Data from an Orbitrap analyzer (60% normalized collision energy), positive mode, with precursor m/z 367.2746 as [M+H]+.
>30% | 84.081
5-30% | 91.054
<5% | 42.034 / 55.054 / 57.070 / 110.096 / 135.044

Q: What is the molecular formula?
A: C24H34N2O
Q: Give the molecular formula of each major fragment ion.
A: 110.096 C7H12N+; 91.054 C7H7+; 84.081 C5H10N+
Q: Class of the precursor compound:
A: Benzene and substituted derivatives / Phenylmethylamines
Q: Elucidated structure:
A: c1ccccc1CN(CC(COCC(C)C)N1CCCC1)c1ccccc1
Q: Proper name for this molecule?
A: bepridil
